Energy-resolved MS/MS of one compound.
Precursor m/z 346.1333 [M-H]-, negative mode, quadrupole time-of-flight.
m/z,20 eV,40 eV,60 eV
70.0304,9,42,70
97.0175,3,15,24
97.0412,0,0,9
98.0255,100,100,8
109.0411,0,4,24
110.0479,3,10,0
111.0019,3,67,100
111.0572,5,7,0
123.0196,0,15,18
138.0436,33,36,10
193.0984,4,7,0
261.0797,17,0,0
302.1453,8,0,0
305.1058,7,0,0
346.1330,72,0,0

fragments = 123.0196 C5H3N2O2-; 111.0019 C6H4Cl-; 109.0411 C5H5N2O-; 70.0304 C3H4NO-
formula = C18H22ClN3O2
smiles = Cc1noc(C)c1NC(=O)N1CCCCCC1c1ccc(Cl)cc1
